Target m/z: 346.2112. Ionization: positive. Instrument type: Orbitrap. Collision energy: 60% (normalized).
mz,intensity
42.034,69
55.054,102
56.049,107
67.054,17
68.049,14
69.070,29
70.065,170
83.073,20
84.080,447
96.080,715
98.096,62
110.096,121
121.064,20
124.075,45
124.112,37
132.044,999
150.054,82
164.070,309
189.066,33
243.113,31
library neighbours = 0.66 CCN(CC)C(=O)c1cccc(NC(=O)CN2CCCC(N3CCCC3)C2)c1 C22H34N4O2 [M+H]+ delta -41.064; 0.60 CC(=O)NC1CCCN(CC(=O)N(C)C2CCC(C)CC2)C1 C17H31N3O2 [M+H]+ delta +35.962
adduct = [M+H]+
neutral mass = 345.2052
formula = C19H27N3O3
precursor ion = C19H28N3O3+
smiles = COC(=O)c1ccccc1NC(=O)CN1CCC(N2CCCC2)CC1
